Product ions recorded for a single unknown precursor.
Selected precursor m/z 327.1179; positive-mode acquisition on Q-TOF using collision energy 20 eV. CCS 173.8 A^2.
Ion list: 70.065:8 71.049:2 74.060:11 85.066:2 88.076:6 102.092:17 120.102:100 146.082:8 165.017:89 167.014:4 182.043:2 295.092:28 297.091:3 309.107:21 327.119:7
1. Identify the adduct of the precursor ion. [M+H]+
2. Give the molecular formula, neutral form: C15H19FN2O3S
3. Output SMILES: c12ccc(F)cc1cc(CNC(=O)NC(CO)CCOC)s2
